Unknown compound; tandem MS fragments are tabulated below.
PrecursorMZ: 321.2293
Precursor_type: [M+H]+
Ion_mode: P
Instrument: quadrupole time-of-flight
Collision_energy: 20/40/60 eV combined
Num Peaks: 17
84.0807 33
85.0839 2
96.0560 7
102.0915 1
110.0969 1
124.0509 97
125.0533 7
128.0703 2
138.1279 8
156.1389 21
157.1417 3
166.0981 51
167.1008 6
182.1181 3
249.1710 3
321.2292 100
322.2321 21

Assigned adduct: [M+H]+. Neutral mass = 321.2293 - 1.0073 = 320.2220 Da.
Mass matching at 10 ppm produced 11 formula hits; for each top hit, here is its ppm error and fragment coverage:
C17H28N4O2 +2.5 ppm, 86%
C15H33N2O3P -2.7 ppm, 85%
C16H33ClN2O2 -3.2 ppm, 78%
On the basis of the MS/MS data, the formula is C17H28N4O2 (+2.5 ppm; 6 rings and double bonds).
Assigned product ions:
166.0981 C8H12N3O+, loss of C9H17NO
156.1389 C9H18NO+, loss of C8H11N3O
138.1279 C9H16N+, loss of C8H13N3O2
124.0509 C5H6N3O+, loss of C12H23NO
96.0560 C4H6N3+, loss of C13H23NO2
84.0807 C5H10N+, loss of C12H19N3O2; tetrahydropyridinium (piperidine type)
These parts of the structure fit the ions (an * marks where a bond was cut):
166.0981 *C(=O)Nc1cc(C)n(C(C)C)n1
156.1389 *N1CCC(OC2CCC2)CC1
124.0509 *C(=O)Nc1cc(C)n(*)n1
96.0560 *Nc1cc(C)n(*)n1
Assigned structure Cc1cc(NC(=O)N2CCC(OC3CCC3)CC2)nn1C(C)C; molecular formula C17H28N4O2.
